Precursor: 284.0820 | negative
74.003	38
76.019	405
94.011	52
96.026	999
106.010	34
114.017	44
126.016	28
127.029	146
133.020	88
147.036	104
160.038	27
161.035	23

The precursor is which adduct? [M-H]-. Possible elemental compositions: C13H11F4N3 (+1.3 ppm), C10H12F5N3O (-2.7 ppm), C7H13F2N5O5 (+2.8 ppm); 30 CHNOPSFCl formulas within 10 ppm. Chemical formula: C13H11F4N3. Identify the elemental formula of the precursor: C13H10F4N3-. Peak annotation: 147.036 C8H4FN2-, 106.010 C6HFN-, 96.026 C5H3FN-, 94.011 C5HFN-, 76.019 C5H2N-, 74.003 C5N-. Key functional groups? pyridine; trifluoromethyl; aryl fluoride. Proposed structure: CC(Nc1ccc(C(F)(F)F)cn1)c1cncc(F)c1. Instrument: Bruker timsTOF Pro 2. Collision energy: 60 eV. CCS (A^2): 158.4.
